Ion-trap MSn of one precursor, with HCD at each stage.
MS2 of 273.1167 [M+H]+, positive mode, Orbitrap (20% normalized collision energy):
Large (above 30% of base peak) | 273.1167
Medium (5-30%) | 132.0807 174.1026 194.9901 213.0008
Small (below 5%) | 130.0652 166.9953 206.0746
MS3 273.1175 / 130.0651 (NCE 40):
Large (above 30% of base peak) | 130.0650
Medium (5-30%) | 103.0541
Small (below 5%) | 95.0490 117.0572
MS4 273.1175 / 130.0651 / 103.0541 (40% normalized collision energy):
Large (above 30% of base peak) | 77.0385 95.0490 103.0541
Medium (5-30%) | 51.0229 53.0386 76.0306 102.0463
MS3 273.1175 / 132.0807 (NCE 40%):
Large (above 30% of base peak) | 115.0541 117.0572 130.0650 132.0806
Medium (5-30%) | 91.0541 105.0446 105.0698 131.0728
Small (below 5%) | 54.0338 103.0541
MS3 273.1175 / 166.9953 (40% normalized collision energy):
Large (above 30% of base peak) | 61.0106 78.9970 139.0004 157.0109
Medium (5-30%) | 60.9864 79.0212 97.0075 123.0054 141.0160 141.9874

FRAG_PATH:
C14H17N4S+, minus C5H9N3S gives C9H8N+, minus CHN gives C8H7+
C14H17N4S+, minus C5H7N3S gives C9H10N+
- Empirical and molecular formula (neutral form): C14H16N4S
- SMILES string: c1cncc(C2CCCN2c2nc(C3CC3)ns2)c1
